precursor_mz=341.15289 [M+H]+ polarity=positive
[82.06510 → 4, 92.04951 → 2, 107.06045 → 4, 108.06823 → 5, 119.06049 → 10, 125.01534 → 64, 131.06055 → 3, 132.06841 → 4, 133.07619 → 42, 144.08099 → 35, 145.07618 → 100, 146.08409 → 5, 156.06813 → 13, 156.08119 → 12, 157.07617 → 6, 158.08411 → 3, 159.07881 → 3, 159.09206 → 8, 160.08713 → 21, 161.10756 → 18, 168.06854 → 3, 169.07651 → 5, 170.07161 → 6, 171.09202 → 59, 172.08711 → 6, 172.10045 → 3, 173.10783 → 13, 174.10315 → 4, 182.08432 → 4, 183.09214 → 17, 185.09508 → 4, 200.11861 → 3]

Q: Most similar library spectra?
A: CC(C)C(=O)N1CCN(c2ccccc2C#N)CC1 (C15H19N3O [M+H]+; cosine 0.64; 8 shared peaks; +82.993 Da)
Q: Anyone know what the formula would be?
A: C19H21ClN4
Q: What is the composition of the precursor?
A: C19H22ClN4+
Q: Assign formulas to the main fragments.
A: 171.09202 C11H11N2+, 145.07618 C9H9N2+, 144.08099 C10H10N+, 133.07619 C8H9N2+, 125.01534 C7H6Cl+
Q: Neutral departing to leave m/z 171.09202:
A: C8H11ClN2
Q: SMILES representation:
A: Clc1cccc(CN=C2Nc3ccccc3NC23CCNCC3)c1
Q: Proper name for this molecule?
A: Liproxstatin-1
Q: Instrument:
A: Orbitrap ID-X
Q: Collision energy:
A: NCE 60
